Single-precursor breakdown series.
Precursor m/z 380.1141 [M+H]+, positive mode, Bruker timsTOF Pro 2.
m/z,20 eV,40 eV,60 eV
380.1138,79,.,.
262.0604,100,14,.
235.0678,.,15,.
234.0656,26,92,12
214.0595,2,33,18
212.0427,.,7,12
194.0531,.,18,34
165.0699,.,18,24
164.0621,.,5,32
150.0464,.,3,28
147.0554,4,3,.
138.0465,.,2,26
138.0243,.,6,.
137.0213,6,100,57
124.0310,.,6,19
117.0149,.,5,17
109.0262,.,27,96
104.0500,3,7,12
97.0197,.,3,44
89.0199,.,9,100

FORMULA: C17H13F4N5O
SMILES: c1ccccc1-c1noc(C2(C(F)(F)F)CCN(c3cnc(F)cn3)C2)n1
NAME: 2-fluoro-5-[3-(3-phenyl-1,2,4-oxadiazol-5-yl)-3-(trifluoromethyl)pyrrolidin-1-yl]pyrazine
